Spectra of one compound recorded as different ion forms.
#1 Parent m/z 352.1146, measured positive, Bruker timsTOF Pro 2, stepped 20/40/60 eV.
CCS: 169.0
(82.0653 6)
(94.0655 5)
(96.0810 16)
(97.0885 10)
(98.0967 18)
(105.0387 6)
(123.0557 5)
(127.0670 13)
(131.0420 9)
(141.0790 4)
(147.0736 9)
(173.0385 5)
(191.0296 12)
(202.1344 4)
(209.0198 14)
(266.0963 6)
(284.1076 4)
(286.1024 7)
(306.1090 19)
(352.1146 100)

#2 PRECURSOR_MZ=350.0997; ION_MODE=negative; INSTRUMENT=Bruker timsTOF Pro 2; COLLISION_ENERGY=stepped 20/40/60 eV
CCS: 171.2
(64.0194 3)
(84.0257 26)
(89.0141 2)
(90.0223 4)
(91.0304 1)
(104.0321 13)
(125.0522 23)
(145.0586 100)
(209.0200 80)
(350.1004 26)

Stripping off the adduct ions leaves 351.1073 from 352.1146 as [M+H]+; 351.1070 from 350.0997 as [M-H]-.
{"formula": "C13H19F2N3O4S", "fragments": "from the [M-H]- precursor, 209.0200 C6H7F2N2O2S-, 145.0586 C6H7F2N2-, 125.0522 C6H6FN2-", "smiles": "C(F)(F)c1c(C)nn(C)c1S(=O)(=O)N1CCCC(C)C1C(=O)O"}
